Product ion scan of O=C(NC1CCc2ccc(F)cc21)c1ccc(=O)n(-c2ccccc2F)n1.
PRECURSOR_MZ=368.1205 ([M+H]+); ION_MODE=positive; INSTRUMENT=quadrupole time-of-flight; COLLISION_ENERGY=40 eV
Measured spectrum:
109.045 4 C7H6F+
112.057 5
115.055 12
123.036 4
133.045 9
135.061 100
163.067 2
164.051 3
173.052 2
174.036 2
189.047 3
191.062 22
217.042 6 C11H6FN2O2+
234.068 17 C11H9FN3O2+
Ion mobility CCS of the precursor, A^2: 188.1
